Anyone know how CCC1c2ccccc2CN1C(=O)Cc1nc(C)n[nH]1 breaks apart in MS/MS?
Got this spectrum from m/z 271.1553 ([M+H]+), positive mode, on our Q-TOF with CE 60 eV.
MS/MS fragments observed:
# over 30%
91.055 [C7H7+]
# 5 to 30%
96.057 [C4H6N3+], 115.055 [C9H7+], 116.063 [C9H8+], 128.063 [C10H8+], 129.070 [C10H9+], 131.086 [C10H11+]
# up to 5%
103.055 [C8H7+], 127.055 [C10H7+]
